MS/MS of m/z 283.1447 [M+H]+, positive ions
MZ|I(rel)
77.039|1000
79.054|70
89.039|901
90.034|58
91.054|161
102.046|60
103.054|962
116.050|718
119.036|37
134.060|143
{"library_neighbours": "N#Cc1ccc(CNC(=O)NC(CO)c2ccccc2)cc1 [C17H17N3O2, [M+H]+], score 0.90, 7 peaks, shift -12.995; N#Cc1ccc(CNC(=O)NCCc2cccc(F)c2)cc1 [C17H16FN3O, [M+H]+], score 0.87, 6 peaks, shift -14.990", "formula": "C17H18N2O2", "smiles": "COc1cc(C#N)ccc1CNC(CO)c1ccccc1", "instrument": "Bruker timsTOF Pro 2", "collision_energy": "60 eV", "ccs": "170.6"}
